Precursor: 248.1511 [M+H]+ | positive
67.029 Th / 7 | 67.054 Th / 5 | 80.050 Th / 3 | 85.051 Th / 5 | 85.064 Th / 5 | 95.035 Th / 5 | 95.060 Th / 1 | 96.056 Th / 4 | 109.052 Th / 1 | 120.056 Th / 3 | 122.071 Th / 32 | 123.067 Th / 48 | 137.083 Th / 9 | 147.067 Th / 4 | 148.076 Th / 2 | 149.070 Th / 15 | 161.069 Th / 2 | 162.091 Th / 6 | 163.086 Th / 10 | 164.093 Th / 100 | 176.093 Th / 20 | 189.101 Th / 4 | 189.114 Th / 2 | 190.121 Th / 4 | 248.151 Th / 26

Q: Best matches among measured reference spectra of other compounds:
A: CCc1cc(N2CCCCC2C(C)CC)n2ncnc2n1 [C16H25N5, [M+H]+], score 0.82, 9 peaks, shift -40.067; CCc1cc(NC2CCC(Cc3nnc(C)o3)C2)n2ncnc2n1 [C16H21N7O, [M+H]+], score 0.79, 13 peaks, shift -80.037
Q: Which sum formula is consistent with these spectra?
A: C12H17N5O
Q: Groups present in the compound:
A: alcohol; pyrrolidine; pyrimidine
Q: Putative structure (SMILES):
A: c1nc2nc(CC)cc(N3CCCC3CO)n2n1
Q: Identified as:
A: (1-{5-ethyl-[1,2,4]triazolo[1,5-a]pyrimidin-7-yl}pyrrolidin-2-yl)methanol
Q: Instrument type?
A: Bruker timsTOF Pro 2
Q: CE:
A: 40 eV
Q: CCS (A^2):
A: 155.1
